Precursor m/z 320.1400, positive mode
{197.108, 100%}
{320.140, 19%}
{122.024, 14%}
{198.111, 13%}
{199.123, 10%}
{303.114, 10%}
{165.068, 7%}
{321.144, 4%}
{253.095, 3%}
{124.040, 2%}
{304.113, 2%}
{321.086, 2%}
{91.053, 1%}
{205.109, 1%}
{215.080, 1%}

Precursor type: [M+H]+. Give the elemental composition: C19H17N3O2. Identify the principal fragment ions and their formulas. 303.114 C19H15N2O2+; 199.123 C13H15N2+; 197.108 C13H13N2+; 165.068 C8H9N2O2+; 122.024 C6H4NO2+. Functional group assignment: amide, benzene ring, pyridine. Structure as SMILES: O=C(c1ccc(O)nc1)N1CCn2cccc2C1c1ccccc1. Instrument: Bruker timsTOF Pro 2. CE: 20 eV. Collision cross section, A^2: 180.4.
